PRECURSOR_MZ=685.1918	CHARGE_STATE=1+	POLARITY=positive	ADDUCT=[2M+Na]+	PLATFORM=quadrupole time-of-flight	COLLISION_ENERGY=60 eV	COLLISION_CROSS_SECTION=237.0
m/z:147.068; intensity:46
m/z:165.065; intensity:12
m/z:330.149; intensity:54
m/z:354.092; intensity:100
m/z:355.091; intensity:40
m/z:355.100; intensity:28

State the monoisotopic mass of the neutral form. 331.1024. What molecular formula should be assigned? C13H21N3O3S2. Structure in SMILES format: CCc1cnc(CCNC(=O)N2CCS(=O)(=O)CC2C)s1.
